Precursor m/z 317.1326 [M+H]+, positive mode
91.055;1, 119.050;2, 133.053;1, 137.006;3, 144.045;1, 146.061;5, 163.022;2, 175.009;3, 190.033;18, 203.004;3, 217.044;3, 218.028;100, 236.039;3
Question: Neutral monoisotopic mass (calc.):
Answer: 316.1245
Question: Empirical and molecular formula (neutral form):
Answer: C17H20N2O2S
Question: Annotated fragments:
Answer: 236.039 C14H8N2S+, 218.028 C11H8NO2S+, 203.004 C10H5NO2S+, 190.033 C10H8NOS+, 175.009 C9H5NOS+
Question: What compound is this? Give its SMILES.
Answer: COc1ccccc1-c1nc(C(=O)NC2CCCCC2)cs1
Question: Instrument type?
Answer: Bruker timsTOF Pro 2
Question: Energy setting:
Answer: 40 eV
Question: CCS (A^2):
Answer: 178.9
